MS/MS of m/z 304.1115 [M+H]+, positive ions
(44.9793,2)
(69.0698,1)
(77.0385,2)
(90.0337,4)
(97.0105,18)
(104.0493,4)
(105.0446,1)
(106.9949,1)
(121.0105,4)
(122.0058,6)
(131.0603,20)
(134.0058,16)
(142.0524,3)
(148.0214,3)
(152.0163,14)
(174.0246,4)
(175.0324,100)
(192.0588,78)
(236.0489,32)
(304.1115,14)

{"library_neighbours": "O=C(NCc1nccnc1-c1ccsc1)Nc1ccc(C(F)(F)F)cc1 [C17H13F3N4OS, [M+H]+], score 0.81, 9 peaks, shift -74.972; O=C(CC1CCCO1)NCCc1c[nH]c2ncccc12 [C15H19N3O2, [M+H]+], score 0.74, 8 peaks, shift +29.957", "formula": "C15H17N3O2S", "fragments": "236.0489 C10H10N3O2S+; 192.0588 C9H10N3S+; 175.0324 C9H7N2S+; 174.0246 C9H6N2S+", "smiles": "O=C(NCc1nccnc1-c1ccsc1)OC1CCCC1", "instrument": "Orbitrap ID-X, MSn scans merged into one pseudo-MS2", "collision_energy": "stepped or merged NCE 15/20/40/60"}
